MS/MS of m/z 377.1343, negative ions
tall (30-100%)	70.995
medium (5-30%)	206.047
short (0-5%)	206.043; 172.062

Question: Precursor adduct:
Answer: [M-H]-
Question: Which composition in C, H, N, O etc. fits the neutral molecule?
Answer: C19H23FN2O3S
Question: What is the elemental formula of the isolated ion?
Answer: C19H22FN2O3S-
Question: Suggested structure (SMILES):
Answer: Cc1nc(Cc2ccc(F)cc2)sc1C(=O)N(CCC(=O)O)CC(C)C
Question: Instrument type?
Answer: Bruker timsTOF Pro 2
Question: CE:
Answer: 60 eV
Question: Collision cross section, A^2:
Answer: 201.8
